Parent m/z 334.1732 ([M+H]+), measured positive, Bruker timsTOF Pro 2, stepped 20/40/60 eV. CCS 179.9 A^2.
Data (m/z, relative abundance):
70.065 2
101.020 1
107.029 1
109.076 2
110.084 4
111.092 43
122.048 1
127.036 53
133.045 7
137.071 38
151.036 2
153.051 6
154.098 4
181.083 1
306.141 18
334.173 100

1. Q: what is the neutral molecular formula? C18H21F2N3O
2. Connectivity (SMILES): c1(C2(CNC(=O)c3c(C)nn(C)c3C)CCC2)c(F)cccc1F
3. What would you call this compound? N-{[1-(2,6-difluorophenyl)cyclobutyl]methyl}-1,3,5-trimethyl-1H-pyrazole-4-carboxamide
